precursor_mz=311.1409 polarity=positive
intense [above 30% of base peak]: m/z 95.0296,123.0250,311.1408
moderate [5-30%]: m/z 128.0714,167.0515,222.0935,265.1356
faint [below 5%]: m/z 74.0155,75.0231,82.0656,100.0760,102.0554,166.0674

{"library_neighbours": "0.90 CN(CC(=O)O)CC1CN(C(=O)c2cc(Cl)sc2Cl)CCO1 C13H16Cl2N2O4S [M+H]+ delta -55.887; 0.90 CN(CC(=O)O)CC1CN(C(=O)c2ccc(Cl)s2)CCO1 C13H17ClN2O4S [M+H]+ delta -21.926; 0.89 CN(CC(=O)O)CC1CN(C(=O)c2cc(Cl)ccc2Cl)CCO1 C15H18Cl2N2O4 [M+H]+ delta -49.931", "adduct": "[M+H]+", "formula": "C15H19FN2O4", "precursor_ion": "C15H20FN2O4+", "fragments": "265.1356 C14H18FN2O2+, 222.0935 C12H13FNO2+, 167.0515 C9H8FO2+, 128.0714 C6H10NO2+, 123.0250 C7H4FO+, 95.0296 C6H4F+, 75.0231 C6H3+", "smiles": "CN(CC(=O)O)CC1CN(C(=O)c2ccc(F)cc2)CCO1", "instrument": "Bruker timsTOF Pro 2", "collision_energy": "stepped 20/40/60 eV", "ccs": "167.5"}
